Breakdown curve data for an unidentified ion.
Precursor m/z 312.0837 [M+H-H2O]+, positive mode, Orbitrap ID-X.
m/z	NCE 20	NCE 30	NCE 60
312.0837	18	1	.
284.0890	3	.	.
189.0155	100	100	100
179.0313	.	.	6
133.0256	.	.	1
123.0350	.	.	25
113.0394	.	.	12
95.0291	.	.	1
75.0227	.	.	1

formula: C15H14F3NO4
smiles: CC(O)(CNC(=O)c1ccc(OC(F)(F)F)cc1)c1ccco1
